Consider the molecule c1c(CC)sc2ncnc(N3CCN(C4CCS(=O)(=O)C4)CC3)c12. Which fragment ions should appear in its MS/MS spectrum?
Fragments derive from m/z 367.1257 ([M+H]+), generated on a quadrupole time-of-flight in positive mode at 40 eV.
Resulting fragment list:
{"peakList": [[206.0756, 999], [275.1332, 545], [232.0913, 375], [367.1268, 350], [208.0717, 58], [165.0493, 52], [191.0510, 39], [162.0585, 38], [277.1309, 30], [180.0575, 23], [96.0813, 21], [188.0750, 20]]}
CCS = 186.8
